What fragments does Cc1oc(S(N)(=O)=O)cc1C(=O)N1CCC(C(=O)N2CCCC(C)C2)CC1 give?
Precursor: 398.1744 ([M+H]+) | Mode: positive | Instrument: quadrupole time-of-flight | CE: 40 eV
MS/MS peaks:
95.0612  3
100.1128  18
122.0605  16
188.0015  100
209.1655  2
271.0756  10
